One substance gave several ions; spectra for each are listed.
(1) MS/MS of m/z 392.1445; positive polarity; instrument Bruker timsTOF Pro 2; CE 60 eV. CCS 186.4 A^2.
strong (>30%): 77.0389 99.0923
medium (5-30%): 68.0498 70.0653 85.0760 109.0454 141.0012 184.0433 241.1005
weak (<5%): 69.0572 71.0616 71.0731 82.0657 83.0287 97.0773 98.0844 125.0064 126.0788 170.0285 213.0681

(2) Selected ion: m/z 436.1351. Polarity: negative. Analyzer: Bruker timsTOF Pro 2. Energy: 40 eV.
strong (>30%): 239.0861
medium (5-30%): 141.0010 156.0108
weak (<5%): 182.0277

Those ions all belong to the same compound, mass 391.1372 from 392.1445 as [M+H]+; 391.1369 from 436.1351 as [M+HCOO]-.
FORMULA	C19H22FN3O3S
FRAGMENTS	from the [M+HCOO]- precursor, 239.0861 C11H15N2O2S-; 182.0277 C8H8NO2S-; 141.0010 C6H5O2S-
SMILES	O=C(NCc1cccc(F)c1)N1CCCN(S(=O)(=O)c2ccccc2)CC1
NAME	4-(benzenesulfonyl)-N-[(3-fluorophenyl)methyl]-1,4-diazepane-1-carboxamide
